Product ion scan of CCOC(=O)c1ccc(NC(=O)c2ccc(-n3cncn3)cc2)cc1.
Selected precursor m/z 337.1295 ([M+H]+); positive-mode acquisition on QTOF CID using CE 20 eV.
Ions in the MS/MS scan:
121.029, 4% "C7H5O2+"
172.051, 16% "C9H6N3O+"
265.109, 9% "C15H13N4O+"
291.088, 94% "C16H11N4O2+"
309.099, 34% "C16H13N4O3+"
337.129, 100% "C18H17N4O3+"
CCS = 199.8
